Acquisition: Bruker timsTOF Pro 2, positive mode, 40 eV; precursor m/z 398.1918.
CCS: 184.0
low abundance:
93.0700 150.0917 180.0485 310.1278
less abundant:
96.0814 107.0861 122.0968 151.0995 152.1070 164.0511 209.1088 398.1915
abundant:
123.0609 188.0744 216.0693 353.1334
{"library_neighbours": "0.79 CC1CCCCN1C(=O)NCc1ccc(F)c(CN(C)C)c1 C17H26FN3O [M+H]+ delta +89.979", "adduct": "[M+H]+", "formula": "C19H28FN3O3S", "fragments": "216.0693 C9H14NO3S+; 188.0744 C8H14NO2S+; 123.0609 C8H8F+", "smiles": "O=S1(=O)CCC2(CCCN(C(=O)NCc3ccc(F)c(CN(C)C)c3)C2)C1"}
